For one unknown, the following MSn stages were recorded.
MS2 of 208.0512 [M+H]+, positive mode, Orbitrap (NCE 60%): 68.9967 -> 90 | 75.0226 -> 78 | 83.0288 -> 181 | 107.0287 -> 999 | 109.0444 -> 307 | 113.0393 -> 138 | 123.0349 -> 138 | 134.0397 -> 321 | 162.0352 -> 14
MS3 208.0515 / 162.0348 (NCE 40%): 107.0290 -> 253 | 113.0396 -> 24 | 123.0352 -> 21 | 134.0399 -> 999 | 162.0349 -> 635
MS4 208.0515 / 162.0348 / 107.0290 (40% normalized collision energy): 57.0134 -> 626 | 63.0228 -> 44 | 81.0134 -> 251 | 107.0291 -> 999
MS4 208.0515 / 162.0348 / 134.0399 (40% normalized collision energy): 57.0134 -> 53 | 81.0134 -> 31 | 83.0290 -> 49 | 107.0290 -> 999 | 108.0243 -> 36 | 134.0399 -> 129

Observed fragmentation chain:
C9H7FN3O2+, minus H2N2O gives C9H5FNO+, minus C2HNO gives C7H4F+
C9H7FN3O2+, minus H2N2O gives C9H5FNO+, minus CO gives C8H5FN+
{"formula": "C9H6FN3O2", "smiles": "c1(-n2cc(C(=O)O)nn2)ccc(F)cc1"}
